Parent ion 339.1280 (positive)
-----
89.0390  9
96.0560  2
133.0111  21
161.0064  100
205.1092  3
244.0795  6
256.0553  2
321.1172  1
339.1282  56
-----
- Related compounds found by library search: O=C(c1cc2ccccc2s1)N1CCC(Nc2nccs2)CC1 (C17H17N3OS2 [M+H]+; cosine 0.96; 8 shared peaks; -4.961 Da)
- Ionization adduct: [M+H]+
- Elemental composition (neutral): C18H18N4OS
- Write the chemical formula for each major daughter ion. 244.0795 C14H14NOS+, 205.1092 C10H13N4O+, 161.0064 C9H5OS+, 133.0111 C8H5S+
- Connectivity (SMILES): O=C(c1cc2ccccc2s1)N1CCC(Nc2cccnn2)CC1
- Proper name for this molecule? N-[1-(1-benzothiophene-2-carbonyl)piperidin-4-yl]pyridazin-3-amine
- Instrument: Bruker timsTOF Pro 2
- CE: 20/40/60 eV combined
- Collision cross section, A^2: 178.5
